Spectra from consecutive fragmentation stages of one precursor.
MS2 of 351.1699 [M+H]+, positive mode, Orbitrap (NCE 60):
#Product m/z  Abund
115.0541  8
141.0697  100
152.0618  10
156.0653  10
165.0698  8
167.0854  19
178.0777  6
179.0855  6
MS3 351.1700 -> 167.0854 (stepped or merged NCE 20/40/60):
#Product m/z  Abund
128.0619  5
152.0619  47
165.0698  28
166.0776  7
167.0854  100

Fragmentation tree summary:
C21H23N2O3+ -(C8H12N2O3)-> C13H11+
Formula: C21H22N2O3
Smiles: CC(C)c1cc(C(=O)N2CC(OCc3cccc4ccccc34)C2)no1
